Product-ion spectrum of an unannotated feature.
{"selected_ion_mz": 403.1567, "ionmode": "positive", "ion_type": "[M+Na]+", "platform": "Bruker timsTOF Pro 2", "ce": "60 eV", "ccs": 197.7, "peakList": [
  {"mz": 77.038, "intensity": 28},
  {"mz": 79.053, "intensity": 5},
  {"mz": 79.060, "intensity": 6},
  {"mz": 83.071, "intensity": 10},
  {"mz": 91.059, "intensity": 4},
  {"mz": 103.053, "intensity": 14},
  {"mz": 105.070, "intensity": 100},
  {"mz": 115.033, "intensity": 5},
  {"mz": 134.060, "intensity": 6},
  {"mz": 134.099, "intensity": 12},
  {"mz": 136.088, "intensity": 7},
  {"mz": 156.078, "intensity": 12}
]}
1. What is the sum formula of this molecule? C21H24N4OS
2. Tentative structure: CC(C)N(C(=O)CSc1nncn1C(C)c1ccccc1)c1ccccc1
